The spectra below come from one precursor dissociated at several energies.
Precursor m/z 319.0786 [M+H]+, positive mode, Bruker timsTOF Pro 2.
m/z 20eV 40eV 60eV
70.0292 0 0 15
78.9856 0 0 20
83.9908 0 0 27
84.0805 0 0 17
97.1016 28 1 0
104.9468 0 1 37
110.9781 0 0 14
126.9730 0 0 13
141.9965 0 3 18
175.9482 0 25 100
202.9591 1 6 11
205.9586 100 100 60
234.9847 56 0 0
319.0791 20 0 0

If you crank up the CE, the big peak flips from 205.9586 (C5H4NO4S2+) to 175.9482 (C4H2NO3S2+).
1. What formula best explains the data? C12H18N2O4S2
2. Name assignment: methyl 4-[(2-ethyl-3-methylpyrrolidin-1-yl)sulfonyl]-1,2-thiazole-3-carboxylate
3. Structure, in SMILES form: CCC1C(C)CCN1S(=O)(=O)c1csnc1C(=O)OC
